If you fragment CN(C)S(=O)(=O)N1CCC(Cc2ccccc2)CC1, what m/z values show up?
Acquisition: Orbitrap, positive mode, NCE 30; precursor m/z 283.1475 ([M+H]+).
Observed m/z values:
# M/Z	I
283.1477	7
175.1356	4
174.1277	100
145.1011	10
132.0806	24
131.0853	4
108.0111	9
105.0696	4
91.0539	5
83.0726	7
82.0648	13
70.0648	12
69.0570	14
56.0492	5
44.0493	24
